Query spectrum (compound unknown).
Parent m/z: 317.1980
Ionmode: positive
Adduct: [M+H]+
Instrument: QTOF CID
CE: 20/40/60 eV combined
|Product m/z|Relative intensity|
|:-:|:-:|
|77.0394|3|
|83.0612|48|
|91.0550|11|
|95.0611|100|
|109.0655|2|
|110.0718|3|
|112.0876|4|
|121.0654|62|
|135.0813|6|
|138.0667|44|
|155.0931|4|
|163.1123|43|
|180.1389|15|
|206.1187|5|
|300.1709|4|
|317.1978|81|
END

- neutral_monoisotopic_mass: 316.1899
- What's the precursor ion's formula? C17H25N4O2+
- Formula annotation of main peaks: 180.1389 C11H18NO+, 163.1123 C11H15O+, 138.0667 C6H8N3O+, 95.0611 C5H7N2+, 83.0612 C4H7N2+
- Assign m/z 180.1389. C11H18NO+
- Which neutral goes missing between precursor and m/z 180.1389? C6H7N3O
- Write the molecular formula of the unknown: C17H24N4O2
- What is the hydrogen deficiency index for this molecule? 8
- Functional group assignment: methoxy, urea, benzene ring, pyrazole
- SMILES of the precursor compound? COc1cccc(C(C)(C)CNC(=O)NCc2ccnn2C)c1
